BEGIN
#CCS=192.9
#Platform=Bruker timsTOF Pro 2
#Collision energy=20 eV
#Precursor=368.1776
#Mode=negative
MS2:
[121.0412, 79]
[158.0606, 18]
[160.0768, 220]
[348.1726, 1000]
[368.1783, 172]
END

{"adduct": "[M-H]-", "formula": "C21H24FN3O2", "fragments": "348.1726 C21H22N3O2-; 160.0768 C10H10NO-; 121.0412 C6H5N2O-", "smiles": "CC(Cc1ccccc1F)C(=O)NC1CCN(C(=O)c2ccncc2)CC1"}
